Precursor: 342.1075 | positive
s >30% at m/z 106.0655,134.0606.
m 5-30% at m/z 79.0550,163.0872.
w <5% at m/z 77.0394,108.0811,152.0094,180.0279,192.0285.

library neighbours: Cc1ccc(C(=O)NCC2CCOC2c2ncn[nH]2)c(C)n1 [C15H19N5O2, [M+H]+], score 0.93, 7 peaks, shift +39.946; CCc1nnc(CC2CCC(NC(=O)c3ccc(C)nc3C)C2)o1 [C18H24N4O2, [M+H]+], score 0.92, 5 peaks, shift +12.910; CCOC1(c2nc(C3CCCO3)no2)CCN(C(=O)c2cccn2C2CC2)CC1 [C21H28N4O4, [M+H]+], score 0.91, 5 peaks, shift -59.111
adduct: [M+H]+
candidate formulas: C12H21ClF5NS (-0.3 ppm), C18H16FN3OS (+1.2 ppm), C19H17FNO2P (+6.2 ppm), C8H11F4N9O2 (+8.9 ppm); 76 CHNOPSFCl formulas within 10 ppm
formula: C18H16FN3OS
smiles: c1(-c2csc(CNC(=O)c3ccc(C)nc3C)n2)ccccc1F
instrument: Bruker timsTOF Pro 2
collision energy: 40 eV
ccs: 182.1
